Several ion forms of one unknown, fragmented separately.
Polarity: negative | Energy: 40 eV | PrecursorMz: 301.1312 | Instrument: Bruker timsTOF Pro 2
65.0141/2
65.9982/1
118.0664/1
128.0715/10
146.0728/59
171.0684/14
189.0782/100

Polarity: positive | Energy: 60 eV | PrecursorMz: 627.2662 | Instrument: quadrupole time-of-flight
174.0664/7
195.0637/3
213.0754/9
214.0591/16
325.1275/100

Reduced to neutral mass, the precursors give 302.1385 from 301.1312 as [M-H]-, 302.1385 from 627.2662 as [2M+Na]+.
Question: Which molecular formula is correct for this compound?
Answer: C15H18N4O3
Question: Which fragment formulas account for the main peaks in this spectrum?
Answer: from the [M-H]- precursor, 189.0782 C9H9N4O-, 171.0684 C9H7N4-, 146.0728 C8H8N3-, 128.0715 C6H10NO2-
Question: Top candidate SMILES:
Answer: Cc1cc(C)n2ncc(C(=O)NC3CCCC3C(=O)O)c2n1
